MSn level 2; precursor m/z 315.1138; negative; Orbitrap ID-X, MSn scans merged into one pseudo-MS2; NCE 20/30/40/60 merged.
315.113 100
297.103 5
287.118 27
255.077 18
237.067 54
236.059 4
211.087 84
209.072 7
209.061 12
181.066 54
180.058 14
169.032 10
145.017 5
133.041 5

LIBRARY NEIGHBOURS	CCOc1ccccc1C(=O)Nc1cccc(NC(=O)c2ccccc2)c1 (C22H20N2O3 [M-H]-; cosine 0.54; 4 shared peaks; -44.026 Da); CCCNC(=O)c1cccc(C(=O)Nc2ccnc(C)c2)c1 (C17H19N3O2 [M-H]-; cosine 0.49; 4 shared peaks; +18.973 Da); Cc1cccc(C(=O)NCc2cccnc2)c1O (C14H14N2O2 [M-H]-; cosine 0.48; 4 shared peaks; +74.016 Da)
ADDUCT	[M-H]-
NEUTRAL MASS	316.1212
FORMULA	C20H16N2O2
SMILES	O=C(NCc1cccnc1)c1ccccc1C(=O)c1ccccc1
